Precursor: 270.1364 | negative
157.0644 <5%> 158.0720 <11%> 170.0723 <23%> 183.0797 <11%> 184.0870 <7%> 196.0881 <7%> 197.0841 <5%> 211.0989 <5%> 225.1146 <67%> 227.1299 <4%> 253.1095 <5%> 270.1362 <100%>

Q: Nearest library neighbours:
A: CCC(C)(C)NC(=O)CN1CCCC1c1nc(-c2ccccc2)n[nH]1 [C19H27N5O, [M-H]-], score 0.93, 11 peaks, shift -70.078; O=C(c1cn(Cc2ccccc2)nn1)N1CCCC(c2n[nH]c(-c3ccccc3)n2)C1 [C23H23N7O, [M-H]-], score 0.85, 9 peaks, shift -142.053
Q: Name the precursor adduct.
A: [M-H]-
Q: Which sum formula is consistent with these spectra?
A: C14H17N5O
Q: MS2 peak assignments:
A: 225.1146 C13H13N4-, 196.0881 C12H10N3-, 184.0870 C11H10N3-, 170.0723 C10H8N3-, 158.0720 C9H8N3-
Q: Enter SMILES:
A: NC(=O)CN1CCCC1c1nc(-c2ccccc2)n[nH]1
Q: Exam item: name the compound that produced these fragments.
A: 2-[2-(3-phenyl-1H-1,2,4-triazol-5-yl)pyrrolidin-1-yl]acetamide
Q: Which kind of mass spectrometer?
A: Bruker timsTOF Pro 2
Q: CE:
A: 20/40/60 eV combined
Q: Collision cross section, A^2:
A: 167.4
